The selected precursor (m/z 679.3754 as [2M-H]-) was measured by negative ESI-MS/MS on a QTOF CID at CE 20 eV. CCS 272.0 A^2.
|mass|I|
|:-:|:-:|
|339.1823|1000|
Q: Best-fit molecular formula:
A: C19H24N4O2
Q: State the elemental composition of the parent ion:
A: C38H47N8O4-
Q: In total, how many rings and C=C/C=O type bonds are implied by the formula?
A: 10
